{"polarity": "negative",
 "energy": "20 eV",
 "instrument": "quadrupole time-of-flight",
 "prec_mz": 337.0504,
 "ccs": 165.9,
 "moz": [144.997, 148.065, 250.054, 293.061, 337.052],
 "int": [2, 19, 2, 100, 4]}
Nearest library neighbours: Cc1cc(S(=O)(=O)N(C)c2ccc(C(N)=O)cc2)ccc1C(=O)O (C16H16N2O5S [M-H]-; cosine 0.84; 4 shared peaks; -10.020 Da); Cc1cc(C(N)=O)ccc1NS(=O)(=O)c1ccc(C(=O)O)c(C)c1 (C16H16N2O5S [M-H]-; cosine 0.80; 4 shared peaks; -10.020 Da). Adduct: [M-H]-. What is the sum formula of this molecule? C14H14N2O6S. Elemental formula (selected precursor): C14H13N2O6S-. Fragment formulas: 293.061 C13H13N2O4S-, 148.065 C8H8N2O-. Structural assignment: Cc1cccc(C(N)=O)c1NS(=O)(=O)c1cc(C(=O)O)oc1C. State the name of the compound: 4-[(2-carbamoyl-6-methylphenyl)sulfamoyl]-5-methylfuran-2-carboxylic acid.
